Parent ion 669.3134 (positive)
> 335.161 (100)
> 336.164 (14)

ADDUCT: [2M+H]+
NEUTRAL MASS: 334.1529
FORMULA: C17H22N2O5
INSTRUMENT: Bruker timsTOF Pro 2
COLLISION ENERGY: 20 eV
CCS: 241.2
